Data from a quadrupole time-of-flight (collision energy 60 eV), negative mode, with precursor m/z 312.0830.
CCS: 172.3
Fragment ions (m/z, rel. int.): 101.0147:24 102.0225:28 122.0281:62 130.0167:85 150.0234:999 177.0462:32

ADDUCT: [M-H]-
FORMULA: C13H16FN3O3S
SMILES: CS(=O)(=O)N1CCC(Nc2nc3cc(F)ccc3o2)CC1
